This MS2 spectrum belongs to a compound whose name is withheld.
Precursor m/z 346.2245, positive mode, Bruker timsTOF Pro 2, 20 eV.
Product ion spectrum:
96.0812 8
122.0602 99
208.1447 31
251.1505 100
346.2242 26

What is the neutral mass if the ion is [M+H]+? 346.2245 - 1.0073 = 345.2172 Da.
Accurate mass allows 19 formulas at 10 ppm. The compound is C18H27N5O2 (+2.2 ppm, 8 rings plus double bonds).
The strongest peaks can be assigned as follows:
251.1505 C12H19N4O2+, loss of C6H9N
208.1447 C11H18N3O+, loss of C7H10N2O
122.0602 C7H8NO+, loss of C11H20N4O
96.0812 C6H10N+, loss of C12H18N4O2
Fragments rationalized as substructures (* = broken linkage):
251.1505 *C(=O)NC1CCCCC1Cc1nn(C)c(=O)n1C
208.1447 *C1CCCCC1Cc1nn(C)c(=O)n1C
122.0602 *C(=O)c1ccc(C)n1C
96.0812 *c1ccc(C)n1C
The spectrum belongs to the C18H27N5O2 compound Cc1ccc(C(=O)NC2CCCCC2Cc2nn(C)c(=O)n2C)n1C.
